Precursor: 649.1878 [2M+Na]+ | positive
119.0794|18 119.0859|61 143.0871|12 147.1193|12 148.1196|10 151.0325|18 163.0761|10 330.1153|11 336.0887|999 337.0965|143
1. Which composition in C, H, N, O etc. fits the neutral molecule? C14H19NO5S
2. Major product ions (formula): 336.0887 C14H19NNaO5S+
3. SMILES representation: CC1CN(S(=O)(=O)c2cccc3c2OCCO3)CC1CO
4. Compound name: [(3S,4S)-1-(2,3-dihydro-1,4-benzodioxine-5-sulfonyl)-4-methylpyrrolidin-3-yl]methanol
5. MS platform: Bruker timsTOF Pro 2
6. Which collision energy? 60 eV
7. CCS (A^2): 244.6
